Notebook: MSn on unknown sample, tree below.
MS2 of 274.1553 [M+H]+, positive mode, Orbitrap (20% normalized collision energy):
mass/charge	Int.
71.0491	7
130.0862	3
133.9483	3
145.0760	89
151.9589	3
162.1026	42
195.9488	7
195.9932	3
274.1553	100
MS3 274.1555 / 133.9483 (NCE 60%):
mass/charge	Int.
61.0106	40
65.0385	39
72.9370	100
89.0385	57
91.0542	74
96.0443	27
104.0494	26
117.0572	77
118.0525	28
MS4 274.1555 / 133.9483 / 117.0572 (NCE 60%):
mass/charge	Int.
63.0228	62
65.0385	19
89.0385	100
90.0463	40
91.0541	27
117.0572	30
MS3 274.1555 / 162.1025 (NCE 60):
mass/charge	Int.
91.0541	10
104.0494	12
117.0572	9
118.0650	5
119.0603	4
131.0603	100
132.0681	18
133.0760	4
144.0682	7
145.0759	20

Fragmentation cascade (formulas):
C15H20N3O2+, minus C6H8O2 gives C9H12N3+
FORMULA	C15H19N3O2
SMILES	c1cnc2[nH]cc(CCNC(=O)CC3CCCO3)c2c1
